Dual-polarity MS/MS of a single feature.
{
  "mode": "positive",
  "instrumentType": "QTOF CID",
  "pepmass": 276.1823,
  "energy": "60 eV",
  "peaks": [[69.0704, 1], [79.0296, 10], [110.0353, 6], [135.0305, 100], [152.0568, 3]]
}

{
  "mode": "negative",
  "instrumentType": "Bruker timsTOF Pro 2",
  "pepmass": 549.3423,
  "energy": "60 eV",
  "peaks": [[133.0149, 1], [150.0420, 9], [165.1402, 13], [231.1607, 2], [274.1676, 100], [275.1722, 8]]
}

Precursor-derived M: 275.1750 from 276.1823 as [M+H]+; 275.1748 from 549.3423 as [2M-H]-.
{"formula": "C14H21N5O", "fragments": "from the [M+H]+ precursor, 152.0568 C5H6N5O+; 135.0305 C5H3N4O+", "smiles": "N(c1nc(=O)c2cn[nH]c2[nH]1)C1CCCC1C(C)(C)C"}
